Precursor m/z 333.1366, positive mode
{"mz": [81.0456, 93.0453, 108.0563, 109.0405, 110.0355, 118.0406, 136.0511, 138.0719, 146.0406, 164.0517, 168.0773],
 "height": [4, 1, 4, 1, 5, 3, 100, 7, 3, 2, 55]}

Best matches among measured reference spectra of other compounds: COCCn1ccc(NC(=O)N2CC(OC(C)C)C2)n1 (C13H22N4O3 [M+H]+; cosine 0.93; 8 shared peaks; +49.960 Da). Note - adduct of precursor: [M+H]+. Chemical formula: C16H17FN4O3. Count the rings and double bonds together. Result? 10. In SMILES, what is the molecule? c1ccc(F)c2c1CCN2C(=O)C(=O)Nc1ccn(CCOC)n1. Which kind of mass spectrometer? Bruker timsTOF Pro 2. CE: 40 eV. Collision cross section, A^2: 175.9.
